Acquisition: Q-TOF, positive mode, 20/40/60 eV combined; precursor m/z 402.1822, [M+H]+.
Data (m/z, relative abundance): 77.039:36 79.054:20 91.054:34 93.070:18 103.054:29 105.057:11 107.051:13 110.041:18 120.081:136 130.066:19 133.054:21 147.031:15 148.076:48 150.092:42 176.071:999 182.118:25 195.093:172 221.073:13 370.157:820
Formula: C21H24FN3O4
Smiles: C(C)Cc1c(C(=O)Nc2ccc(F)c(N3CCCC3=O)c2)[nH]c(C)c1C(=O)OC
